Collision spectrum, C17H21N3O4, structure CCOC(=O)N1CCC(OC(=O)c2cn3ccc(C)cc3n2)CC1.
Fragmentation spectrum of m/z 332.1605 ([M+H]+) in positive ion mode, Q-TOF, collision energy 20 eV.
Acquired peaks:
strong (over 30%): 128.0712 [C6H10NO2+]	156.1027 [C8H14NO2+]	177.0668 [C9H9N2O2+]	332.1610 [C17H22N3O4+]
medium (5 to 30%): 84.0811 [C5H10N+]	112.1126 [C7H14N+]	159.0560 [C9H7N2O+]	189.0665 [C10H9N2O2+]
Ion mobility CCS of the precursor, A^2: 174.1
